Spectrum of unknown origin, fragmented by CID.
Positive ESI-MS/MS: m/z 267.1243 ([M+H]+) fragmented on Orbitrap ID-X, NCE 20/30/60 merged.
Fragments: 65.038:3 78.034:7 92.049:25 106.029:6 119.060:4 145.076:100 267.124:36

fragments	145.076 C9H9N2+; 119.060 C7H7N2+; 106.029 C6H4NO+; 78.034 C5H4N+
formula	C15H14N4O
smiles	[nH]1c(C(C)NC(=O)c2cccnc2)nc2ccccc12
